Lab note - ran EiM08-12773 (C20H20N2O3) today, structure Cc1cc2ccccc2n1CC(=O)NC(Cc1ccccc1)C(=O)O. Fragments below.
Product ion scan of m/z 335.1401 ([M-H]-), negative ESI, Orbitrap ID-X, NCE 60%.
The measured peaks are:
41.998 26
72.008 45
91.054 7
129.057 17
130.065 54
144.081 6
147.044 100
164.070 33
